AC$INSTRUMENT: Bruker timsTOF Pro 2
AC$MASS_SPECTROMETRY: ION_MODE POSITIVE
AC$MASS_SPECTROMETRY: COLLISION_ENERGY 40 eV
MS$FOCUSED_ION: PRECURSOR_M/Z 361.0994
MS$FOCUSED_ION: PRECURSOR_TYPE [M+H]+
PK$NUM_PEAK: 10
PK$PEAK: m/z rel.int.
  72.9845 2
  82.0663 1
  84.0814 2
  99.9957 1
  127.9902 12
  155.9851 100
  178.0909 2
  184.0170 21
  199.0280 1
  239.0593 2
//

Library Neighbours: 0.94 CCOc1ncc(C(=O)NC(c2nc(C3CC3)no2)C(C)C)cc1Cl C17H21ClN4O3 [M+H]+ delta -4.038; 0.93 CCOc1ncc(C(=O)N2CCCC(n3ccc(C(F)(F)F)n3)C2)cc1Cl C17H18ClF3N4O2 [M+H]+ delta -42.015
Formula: C15H21ClN2O4S
Fragments: 184.0170 C8H7ClNO2+, 155.9851 C6H3ClNO2+, 127.9902 C5H3ClNO+
Smiles: O(CC)c1ncc(C(=O)N2CCC(S(=O)(=O)CC)CC2)cc1Cl
